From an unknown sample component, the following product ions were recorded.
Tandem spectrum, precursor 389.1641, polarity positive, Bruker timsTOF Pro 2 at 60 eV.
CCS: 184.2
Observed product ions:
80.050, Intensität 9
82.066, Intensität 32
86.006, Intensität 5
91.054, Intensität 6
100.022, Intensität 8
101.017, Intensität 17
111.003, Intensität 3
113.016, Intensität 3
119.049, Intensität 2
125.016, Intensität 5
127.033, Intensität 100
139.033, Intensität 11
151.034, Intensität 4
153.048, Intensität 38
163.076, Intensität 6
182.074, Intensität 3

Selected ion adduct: [M+H]+
Determine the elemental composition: C19H24N4O3S
Q: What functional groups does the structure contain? amide; tertiary amine; aniline nitrogen; benzene ring; piperazine; thiazole
Which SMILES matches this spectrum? O=C(CN1CCN(c2nccs2)CC1)NCCc1ccc2c(c1)OCCO2
